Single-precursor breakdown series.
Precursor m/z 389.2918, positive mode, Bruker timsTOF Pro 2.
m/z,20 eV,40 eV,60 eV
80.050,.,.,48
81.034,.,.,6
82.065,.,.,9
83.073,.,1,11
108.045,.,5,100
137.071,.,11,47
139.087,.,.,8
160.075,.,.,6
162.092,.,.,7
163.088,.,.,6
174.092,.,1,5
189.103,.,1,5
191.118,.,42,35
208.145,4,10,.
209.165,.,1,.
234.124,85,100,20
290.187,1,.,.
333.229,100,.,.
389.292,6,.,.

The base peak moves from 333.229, C18H29N4O2+, at the lowest energy to 108.045, C6H6NO+, at the highest.
- Which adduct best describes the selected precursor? [M+H]+
- Fragmentation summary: 333.229 C18H29N4O2+; 234.124 C12H16N3O2+; 208.145 C11H18N3O+; 191.118 C11H15N2O+; 137.071 C7H9N2O+; 108.045 C6H6NO+; 83.073 C5H9N+; 80.050 C5H6N+
- From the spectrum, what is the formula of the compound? C22H36N4O2
- Translate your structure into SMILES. CC(C)(C)Oc1cccc(CN2CCC(NC(=O)NC3CCCCC3)CC2)n1
